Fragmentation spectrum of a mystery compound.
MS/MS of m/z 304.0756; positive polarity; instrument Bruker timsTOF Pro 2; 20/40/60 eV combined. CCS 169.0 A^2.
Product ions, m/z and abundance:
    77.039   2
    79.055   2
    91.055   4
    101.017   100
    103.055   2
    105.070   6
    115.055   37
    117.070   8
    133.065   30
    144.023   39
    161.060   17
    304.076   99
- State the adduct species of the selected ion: [M+H]+
- Give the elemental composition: C14H13N3O3S
- Resolved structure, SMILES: Cc1nnsc1C(=O)NC1CC(C(=O)O)c2ccccc21
